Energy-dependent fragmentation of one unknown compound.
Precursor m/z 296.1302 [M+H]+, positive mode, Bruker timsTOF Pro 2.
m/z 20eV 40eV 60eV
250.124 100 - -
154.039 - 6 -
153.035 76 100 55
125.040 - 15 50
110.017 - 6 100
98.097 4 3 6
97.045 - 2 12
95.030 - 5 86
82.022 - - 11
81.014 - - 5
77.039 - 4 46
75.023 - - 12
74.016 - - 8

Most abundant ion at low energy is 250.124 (C14H17FNO2+); at high energy it is 110.017 (C6H3FO+).
Formula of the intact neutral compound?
C15H18FNO4
Top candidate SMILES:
COc1cccc(C(=O)NC2(C(=O)O)CCCCC2)c1F
